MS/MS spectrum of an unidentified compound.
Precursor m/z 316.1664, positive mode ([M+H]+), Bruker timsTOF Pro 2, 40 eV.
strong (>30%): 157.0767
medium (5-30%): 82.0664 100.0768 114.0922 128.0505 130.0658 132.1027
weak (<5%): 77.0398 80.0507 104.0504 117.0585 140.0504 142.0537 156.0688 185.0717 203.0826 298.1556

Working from [M+H]+: M = 316.1664 - 1.0073 = 315.1591 Da.
How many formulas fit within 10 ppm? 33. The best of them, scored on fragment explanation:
C8H23FN7O3P +2.3 ppm, 95%
C17H21N3O3 +2.6 ppm, 100%
C8H26N7O2PS -4.8 ppm, 91%
C15H18FN7 -5.2 ppm, 84%
Formula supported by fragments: C17H21N3O3, +2.6 ppm, RDBE 9.
Major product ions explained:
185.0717 C11H9N2O+, loss of C6H13NO2
157.0767 C10H9N2+, loss of C7H13NO3
132.1027 C6H14NO2+, loss of C11H8N2O
128.0505 C9H6N+, loss of C8H16N2O3
117.0585 C8H7N+, loss of C9H15N2O3
114.0922 C6H12NO+, loss of C11H10N2O2
100.0768 C5H10NO+, loss of C12H12N2O2
82.0664 C5H8N+, loss of C12H14N2O3
The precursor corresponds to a C17H21N3O3 species with structure COC1CC(CO)N(C(=O)Cc2cnn(-c3ccccc3)c2)C1.
